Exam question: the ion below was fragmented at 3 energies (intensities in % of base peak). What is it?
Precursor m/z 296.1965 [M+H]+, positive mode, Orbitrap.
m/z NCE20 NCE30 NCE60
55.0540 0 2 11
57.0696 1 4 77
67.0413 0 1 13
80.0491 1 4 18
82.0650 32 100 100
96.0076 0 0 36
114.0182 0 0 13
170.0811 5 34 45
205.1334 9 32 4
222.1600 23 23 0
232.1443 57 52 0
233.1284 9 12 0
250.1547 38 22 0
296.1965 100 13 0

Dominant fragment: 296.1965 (C15H26N3O3+) at low energy, 82.0650 (C5H8N+) at high energy.
FRAGMENTS	250.1547 C13H20N3O2+; 233.1284 C13H17N2O2+; 232.1443 C13H18N3O+; 222.1600 C12H20N3O+; 205.1334 C12H17N2O+; 96.0076 C4H2NO2+; 82.0650 C5H8N+; 80.0491 C5H6N+
FORMULA	C15H25N3O3
SMILES	N1(C(=O)c2coc(C(C)(C)C)n2)CC(CN)C(OCC)C1
